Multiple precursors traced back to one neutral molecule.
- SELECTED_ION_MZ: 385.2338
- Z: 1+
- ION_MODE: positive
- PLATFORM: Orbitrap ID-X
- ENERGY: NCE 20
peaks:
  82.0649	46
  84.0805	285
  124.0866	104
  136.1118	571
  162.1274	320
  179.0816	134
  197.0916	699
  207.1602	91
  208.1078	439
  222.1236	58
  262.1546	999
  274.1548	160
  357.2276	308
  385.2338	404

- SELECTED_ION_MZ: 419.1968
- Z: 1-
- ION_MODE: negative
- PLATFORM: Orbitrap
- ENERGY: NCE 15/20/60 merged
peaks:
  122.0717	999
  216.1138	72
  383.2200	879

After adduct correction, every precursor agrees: 384.2265 from 385.2338 as [M+H]+; 384.2274 from 419.1968 as [M+Cl]-.
Q: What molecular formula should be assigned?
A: C20H28N6O2
Q: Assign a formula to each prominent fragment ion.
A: from the [M+Cl]- precursor, 383.2200 C20H27N6O2-, 216.1138 C12H14N3O-, 122.0717 C6H8N3-
Q: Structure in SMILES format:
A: CC1Cc2c(C(=O)N3CCC(n4nnc5c4CCCC5)CC3)n[nH]c2C(C)O1
